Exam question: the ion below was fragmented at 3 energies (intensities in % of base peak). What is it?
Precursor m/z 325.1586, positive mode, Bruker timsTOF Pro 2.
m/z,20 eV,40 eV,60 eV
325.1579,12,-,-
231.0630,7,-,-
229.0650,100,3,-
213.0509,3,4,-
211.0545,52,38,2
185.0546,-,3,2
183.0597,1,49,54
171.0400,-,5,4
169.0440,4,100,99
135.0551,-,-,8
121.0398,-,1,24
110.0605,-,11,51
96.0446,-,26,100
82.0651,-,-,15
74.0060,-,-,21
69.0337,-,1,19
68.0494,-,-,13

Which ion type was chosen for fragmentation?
[M+H]+
Annotated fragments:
229.0650 C9H13N2O3S+, 211.0545 C9H11N2O2S+, 183.0597 C8H11N2OS+, 169.0440 C7H9N2OS+, 121.0398 C6H5N2O+, 69.0337 C4H5O+
Empirical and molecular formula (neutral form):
C16H24N2O3S
Structure, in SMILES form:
CSc1nc(C)c(CCC(=O)OC2CCCCCC2)c(=O)[nH]1
